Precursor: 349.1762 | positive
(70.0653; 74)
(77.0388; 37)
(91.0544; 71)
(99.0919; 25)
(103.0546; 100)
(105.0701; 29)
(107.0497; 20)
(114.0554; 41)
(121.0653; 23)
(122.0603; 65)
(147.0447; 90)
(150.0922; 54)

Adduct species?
[M+H]+
Candidate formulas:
C18H24N2O5 (+1.2 ppm), C15H28ClF3O3 (+2.9 ppm), C17H27F2O3P (+6.7 ppm), C12H22F2N8S (+9.5 ppm), C15H25F5O3 (-9.9 ppm); 56 CHNOPSFCl formulas within 10 ppm
Empirical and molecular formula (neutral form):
C18H24N2O5
Major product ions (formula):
147.0447 C9H7O2+, 103.0546 C8H7+, 70.0653 C4H8N+
Is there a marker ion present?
91.0544 = benzyl/tropylium, 77.0388 = phenyl, 70.0653 = pyrrolinium (proline/pyrrolidine immonium)
Determine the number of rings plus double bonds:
8
Structure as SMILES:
CCOc1ccccc1C(CC(=O)N1CCCC1C(=O)O)NC(C)=O
Title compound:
1-[3-acetamido-3-(2-ethoxyphenyl)propanoyl]pyrrolidine-2-carboxylic acid
Instrument:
Bruker timsTOF Pro 2
Energy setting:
60 eV
Collision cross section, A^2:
181.8
